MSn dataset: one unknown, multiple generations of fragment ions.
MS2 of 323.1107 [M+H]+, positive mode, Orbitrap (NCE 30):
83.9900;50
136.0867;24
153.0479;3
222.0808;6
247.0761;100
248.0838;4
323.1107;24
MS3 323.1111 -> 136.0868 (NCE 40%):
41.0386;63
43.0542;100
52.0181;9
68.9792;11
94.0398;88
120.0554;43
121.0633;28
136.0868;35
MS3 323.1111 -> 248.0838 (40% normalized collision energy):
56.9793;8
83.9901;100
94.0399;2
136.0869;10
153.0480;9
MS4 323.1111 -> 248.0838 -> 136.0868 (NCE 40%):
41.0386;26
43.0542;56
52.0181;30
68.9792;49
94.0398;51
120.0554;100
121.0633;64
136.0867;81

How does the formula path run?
C13H19N6S2+ -(C3H7S)-> C10H12N6S+
FORMULA: C13H18N6S2
SMILES: CCCSCc1nnc2sc(-c3cc(C(C)C)[nH]n3)nn12
